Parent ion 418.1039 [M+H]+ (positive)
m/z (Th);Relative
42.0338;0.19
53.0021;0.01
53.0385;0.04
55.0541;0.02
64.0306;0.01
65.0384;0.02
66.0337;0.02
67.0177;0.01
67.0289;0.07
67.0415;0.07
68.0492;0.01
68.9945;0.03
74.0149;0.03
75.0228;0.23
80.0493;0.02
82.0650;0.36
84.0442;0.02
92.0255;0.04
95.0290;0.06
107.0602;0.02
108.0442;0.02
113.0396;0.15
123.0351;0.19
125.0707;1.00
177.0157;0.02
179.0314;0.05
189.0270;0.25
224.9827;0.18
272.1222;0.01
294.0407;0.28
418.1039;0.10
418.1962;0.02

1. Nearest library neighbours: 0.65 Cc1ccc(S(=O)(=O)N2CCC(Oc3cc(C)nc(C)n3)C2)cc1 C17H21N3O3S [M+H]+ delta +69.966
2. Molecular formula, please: C17H18F3N3O4S
3. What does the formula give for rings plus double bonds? 9
4. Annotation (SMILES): Cc1cc(C)nc(OC2CCN(S(=O)(=O)c3ccc(OC(F)(F)F)cc3)C2)n1
5. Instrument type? Orbitrap ID-X, MSn scans merged into one pseudo-MS2
6. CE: merged NCE 20/30/40/60
